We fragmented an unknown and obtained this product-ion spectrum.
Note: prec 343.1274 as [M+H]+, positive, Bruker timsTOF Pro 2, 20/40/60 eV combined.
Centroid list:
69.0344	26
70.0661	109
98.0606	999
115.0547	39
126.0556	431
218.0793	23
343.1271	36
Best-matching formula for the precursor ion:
C16H18F3N2O3+
What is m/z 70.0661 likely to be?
C4H8N+
m/z 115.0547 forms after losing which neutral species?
C7H11F3N2O3
What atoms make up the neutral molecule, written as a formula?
C16H17F3N2O3
Substructure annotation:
amide; lactam; benzene ring; trifluoromethyl
Propose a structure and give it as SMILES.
O=C(CN1CCCC1=O)NC1(c2cccc(OC(F)(F)F)c2)CC1
